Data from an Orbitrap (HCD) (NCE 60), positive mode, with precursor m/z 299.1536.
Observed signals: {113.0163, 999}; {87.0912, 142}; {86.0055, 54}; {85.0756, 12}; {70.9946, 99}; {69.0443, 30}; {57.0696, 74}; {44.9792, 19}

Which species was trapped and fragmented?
[M+H]+
Calculate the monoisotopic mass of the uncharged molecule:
298.1463
Which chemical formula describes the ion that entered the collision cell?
C13H23N4O2S+
Which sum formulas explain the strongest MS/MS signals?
113.0163 C4H5N2S+, 87.0912 C4H11N2+, 86.0055 C3H4NS+, 57.0696 C4H9+
How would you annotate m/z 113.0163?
C4H5N2S+
Interpret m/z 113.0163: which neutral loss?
C9H18N2O2
Which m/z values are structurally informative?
57.0696 = butyl cation
Candidate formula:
C13H22N4O2S
From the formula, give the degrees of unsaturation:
5
Identify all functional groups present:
tertiary amine; aniline nitrogen; carbamate; piperazine; thiazole
Candidate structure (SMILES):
CC(C)(C)OC(=O)N1CCN(Cc2csc(N)n2)CC1
